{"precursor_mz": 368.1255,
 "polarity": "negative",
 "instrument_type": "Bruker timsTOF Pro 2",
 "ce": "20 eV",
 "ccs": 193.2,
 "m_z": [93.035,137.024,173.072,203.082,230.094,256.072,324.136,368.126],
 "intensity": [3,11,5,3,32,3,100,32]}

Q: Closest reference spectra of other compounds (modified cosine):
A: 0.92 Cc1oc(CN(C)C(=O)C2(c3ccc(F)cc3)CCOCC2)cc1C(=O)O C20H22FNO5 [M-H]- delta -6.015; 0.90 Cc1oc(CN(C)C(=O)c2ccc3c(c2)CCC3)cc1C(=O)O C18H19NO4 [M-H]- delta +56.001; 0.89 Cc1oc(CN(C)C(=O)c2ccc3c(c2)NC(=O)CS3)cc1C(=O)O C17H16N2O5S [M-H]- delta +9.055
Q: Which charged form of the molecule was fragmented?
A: [M-H]-
Q: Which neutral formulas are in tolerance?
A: C10H21F2N9S2 (-0.4 ppm), C19H19N3O5 (+0.8 ppm), C12H25ClN5O4P (-1.3 ppm), C16H20FN3O6 (-2.3 ppm), C15H29ClNO3PS (+9.1 ppm); 95 CHNOPSFCl formulas within 10 ppm
Q: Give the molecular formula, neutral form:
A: C19H19N3O5
Q: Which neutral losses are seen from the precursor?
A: CO2 (carbon dioxide) to 324.136
Q: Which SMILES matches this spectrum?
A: Cc1oc(CN(C)C(=O)c2cc(C3CC3)nc3onc(C)c23)cc1C(=O)O
